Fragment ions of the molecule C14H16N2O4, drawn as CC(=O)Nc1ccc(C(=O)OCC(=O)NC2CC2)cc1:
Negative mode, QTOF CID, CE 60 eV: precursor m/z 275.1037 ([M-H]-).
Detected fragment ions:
90.036; 4
91.043; 30
92.050; 20
118.030; 100
133.053; 31
CCS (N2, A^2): 170.6
